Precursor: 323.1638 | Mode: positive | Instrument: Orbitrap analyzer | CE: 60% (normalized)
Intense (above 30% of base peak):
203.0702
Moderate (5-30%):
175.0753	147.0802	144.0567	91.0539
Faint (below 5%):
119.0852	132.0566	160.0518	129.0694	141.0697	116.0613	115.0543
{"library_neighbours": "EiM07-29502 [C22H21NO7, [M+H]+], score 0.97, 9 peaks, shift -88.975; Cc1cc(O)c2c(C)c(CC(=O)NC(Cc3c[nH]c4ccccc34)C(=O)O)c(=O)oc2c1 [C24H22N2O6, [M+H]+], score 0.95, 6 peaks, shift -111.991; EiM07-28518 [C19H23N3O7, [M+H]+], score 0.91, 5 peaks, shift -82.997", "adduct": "[M+H]+", "candidate_formulas": "C13H23F5O3 (-0.7 ppm), C9H22F4N6S (+0.8 ppm), C21H22O3 (-1.2 ppm), C8H21F3N6O4 (-3.5 ppm), C14H19FN6O2 (+3.6 ppm); 19 CHNOPSFCl formulas within 5 ppm", "formula": "C21H22O3", "fragments": "203.0702 C12H11O3+, 175.0753 C11H11O2+, 147.0802 C10H11O+, 144.0567 C10H8O+, 91.0539 C7H7+", "diagnostic_ions": "91.0539 = benzyl/tropylium", "groups": "benzene ring", "smiles": "Cc1c(Cc2ccccc2)c(=O)oc2c(C)c(OC(C)C)ccc12", "name": "3-benzyl-7-isopropoxy-4,8-dimethyl-2H-chromen-2-one"}
